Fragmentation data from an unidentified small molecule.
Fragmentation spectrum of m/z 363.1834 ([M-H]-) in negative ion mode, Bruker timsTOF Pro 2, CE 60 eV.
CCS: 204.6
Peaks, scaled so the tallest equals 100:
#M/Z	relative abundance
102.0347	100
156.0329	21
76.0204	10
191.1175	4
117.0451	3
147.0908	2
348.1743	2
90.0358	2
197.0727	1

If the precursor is [M-H]-, then M = 363.1834 + 1.0073 = 364.1907 Da.
Taking C21H24N4O2 from the 50 candidates at 10 ppm (+2.1 ppm error, RDBE 12).
Consistent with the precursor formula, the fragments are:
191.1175 C11H15N2O-, loss of C10H8N2O
156.0329 C9H4N2O-, loss of C12H19N2O
102.0347 C7H4N-, loss of C14H19N3O2
76.0204 C5H2N-, loss of C16H21N3O2
Annotation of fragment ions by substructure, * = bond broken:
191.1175 *c1ccc(N2CC(C)OC(C)C2)nc1
156.0329 *C(=O)NC(*)c1ccc(C#N)cc1
102.0347 *c1ccc(C#N)cc1
76.0204 *c1ccc(*)nc1
Annotation: N1(c2ccc(C(=O)NC(C)c3ccc(C#N)cc3)cn2)CC(C)OC(C)C1, C21H24N4O2
